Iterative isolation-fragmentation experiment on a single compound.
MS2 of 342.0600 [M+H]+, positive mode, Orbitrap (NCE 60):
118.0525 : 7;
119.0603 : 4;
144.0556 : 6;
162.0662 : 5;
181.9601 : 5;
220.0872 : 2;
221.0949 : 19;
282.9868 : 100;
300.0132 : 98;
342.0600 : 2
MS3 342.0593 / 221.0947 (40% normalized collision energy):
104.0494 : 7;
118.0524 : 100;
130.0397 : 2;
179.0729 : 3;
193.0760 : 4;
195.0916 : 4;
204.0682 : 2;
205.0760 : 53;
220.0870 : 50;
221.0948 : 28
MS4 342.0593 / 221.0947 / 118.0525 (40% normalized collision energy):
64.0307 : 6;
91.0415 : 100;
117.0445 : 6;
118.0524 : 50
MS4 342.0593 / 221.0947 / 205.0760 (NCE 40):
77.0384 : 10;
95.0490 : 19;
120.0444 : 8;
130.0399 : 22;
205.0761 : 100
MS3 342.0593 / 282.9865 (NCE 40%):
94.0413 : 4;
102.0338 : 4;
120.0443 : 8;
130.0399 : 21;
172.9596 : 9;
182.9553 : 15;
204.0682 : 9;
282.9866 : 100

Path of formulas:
C17H17BrN3+, minus C3H6Br gives C14H11N3+, minus H2N gives C14H9N2+
C17H17BrN3+, minus C3H9N gives C14H8BrN2+
Question: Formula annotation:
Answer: C17H16BrN3
Question: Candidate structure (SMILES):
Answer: CC(C)Nc1nc(-c2ccc(Br)cc2)nc2ccccc12
Question: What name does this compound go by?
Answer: 2-(4-bromophenyl)-N-isopropyl-4-quinazolinamine
